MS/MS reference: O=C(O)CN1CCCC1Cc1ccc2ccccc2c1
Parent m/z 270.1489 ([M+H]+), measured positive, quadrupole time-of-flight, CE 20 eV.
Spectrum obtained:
```
(128.071;100)
(270.149;38)
(141.071;11)
(195.118;7)
(224.144;4)
```
Collision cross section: 161.2
